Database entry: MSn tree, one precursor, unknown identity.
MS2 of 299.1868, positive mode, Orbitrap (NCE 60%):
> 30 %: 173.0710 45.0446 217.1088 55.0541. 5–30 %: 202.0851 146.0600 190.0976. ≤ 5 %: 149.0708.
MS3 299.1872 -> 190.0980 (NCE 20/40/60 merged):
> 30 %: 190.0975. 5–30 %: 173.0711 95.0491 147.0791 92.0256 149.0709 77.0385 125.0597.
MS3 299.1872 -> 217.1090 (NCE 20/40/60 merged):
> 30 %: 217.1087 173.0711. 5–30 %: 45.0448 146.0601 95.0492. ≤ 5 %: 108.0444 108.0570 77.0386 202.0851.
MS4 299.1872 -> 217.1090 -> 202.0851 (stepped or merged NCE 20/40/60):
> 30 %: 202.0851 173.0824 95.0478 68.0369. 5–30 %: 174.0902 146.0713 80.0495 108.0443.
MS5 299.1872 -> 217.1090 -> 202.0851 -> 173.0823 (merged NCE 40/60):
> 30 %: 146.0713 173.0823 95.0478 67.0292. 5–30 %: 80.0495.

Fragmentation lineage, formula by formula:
C17H23N4O+ -(C6H10)-> C11H13N4O+ -(CH3)-> C10H10N4O+ -(CHO)-> C9H9N4+
1. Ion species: [M+H]+
2. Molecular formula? C17H22N4O
3. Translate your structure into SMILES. COc1ccc(Nc2cc(NC3CCCCC3)ncn2)cc1
4. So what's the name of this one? VUT-MK142
